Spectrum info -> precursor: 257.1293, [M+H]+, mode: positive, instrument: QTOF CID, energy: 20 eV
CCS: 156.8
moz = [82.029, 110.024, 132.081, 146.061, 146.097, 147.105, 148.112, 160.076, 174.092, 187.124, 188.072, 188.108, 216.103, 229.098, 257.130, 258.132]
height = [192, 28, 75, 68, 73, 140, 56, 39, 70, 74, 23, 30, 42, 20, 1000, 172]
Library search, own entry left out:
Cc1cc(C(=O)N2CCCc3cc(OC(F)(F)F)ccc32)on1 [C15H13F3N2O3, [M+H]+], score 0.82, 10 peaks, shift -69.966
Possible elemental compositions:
C10H19F3N2S (-0.3 ppm), C9H22Cl2N4 (-0.5 ppm), C12H17FN2O3 (-1.2 ppm), C15H16N2O2 (+3.3 ppm), C7H21ClN6S (-6.5 ppm); 19 CHNOPSFCl formulas within 10 ppm
Q: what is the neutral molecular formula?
C15H16N2O2
Which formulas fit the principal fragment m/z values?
147.105 C10H13N+, 132.081 C9H10N+, 82.029 C4H4NO+
Assigned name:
6-methyl-1-(3-methyl-1,2-oxazole-5-carbonyl)-1,2,3,4-tetrahydroquinoline
Molecular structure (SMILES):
C1CCc2cc(C)ccc2N1C(=O)c1cc(C)no1
